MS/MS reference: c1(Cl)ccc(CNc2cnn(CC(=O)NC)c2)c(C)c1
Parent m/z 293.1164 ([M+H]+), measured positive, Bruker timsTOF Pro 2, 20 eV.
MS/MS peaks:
mz,intensity,formula
139.0314,477,C8H8Cl+
167.0934,124,C7H11N4O+
195.0687,24,
205.0531,155,C11H10ClN2+
207.0686,39,
219.0687,52,C12H12ClN2+
222.0794,34,C11H13ClN3+
234.0797,542,C12H13ClN3+
236.0947,27,C12H15ClN3+
293.1170,999,C14H18ClN4O+
Collision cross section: 173.1
